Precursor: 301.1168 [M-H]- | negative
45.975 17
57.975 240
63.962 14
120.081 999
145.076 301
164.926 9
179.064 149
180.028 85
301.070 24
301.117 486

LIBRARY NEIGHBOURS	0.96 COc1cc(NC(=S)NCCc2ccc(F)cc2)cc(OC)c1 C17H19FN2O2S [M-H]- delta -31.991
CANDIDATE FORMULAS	C14H17F3N2O2 (-0.5 ppm), C19H20ClF (+1.1 ppm), C9H18ClF3N6 (+2.4 ppm), C9H15FN8O3 (-3.4 ppm), C17H19FN2S (-4.0 ppm); 20 CHNOPSFCl formulas within 5 ppm
FORMULA	C17H19FN2S
SMILES	N(CCc1ccc(F)cc1)C(=S)Nc1cc(C)ccc1C
INSTRUMENT	Orbitrap ID-X
COLLISION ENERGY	NCE 20
